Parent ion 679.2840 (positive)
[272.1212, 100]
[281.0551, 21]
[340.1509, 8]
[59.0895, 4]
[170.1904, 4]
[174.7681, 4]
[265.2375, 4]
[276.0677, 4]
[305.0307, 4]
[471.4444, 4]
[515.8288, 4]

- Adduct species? [2M+H]+
- What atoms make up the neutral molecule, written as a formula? C19H18FN3O2
- MS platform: Bruker timsTOF Pro 2
- Collision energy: 60 eV
- CCS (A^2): 239.6
